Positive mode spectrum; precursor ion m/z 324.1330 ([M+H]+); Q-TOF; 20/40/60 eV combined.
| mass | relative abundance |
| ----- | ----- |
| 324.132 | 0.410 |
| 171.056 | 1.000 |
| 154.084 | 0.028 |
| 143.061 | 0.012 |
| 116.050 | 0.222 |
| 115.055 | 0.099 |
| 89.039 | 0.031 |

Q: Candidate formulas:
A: C16H16F3N3O (+3.6 ppm), C18H17N3O3 (-3.9 ppm), C10H19ClFN7O2 (-4.8 ppm), C11H23ClN5O2P (-6.4 ppm), C7H20ClF2N7O3 (-8.4 ppm); 42 CHNOPSFCl formulas within 10 ppm
Q: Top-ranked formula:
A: C16H16F3N3O
Q: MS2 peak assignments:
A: 171.056 C10H7N2O+
Q: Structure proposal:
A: O=C(c1cc(-c2ccccc2)[nH]n1)N1CCCC(C(F)(F)F)C1
